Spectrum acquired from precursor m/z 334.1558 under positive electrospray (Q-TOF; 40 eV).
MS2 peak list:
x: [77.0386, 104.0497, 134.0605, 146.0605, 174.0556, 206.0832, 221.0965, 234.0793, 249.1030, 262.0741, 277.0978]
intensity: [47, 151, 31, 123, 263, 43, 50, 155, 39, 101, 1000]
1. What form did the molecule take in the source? [M+H]+
2. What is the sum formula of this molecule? C20H19N3O2
3. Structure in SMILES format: c1(-n2cc(C(=O)N3CCC3)c(-c3ccc(OC)cc3)n2)ccccc1
